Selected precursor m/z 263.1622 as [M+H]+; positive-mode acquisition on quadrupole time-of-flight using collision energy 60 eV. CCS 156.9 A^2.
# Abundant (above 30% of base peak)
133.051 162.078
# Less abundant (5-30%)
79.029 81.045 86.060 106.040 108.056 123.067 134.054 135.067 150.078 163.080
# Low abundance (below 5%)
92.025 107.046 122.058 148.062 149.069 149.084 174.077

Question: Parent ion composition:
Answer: C12H19N6O+
Question: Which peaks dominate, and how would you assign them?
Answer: 174.077 C8H8N5+, 162.078 C7H8N5+, 150.078 C6H8N5+, 135.067 C6H7N4+, 133.051 C6H5N4+, 86.060 C4H8NO+, 81.045 C4H5N2+, 79.029 C4H3N2+
Question: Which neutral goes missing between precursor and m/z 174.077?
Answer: C4H11NO
Question: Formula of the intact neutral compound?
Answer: C12H18N6O
Question: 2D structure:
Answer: c1(N(CC)CCC(=O)NC)ncnc2c1ncn2C
Question: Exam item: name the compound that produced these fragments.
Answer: 3-[ethyl(9-methyl-9H-purin-6-yl)amino]-N-methylpropanamide
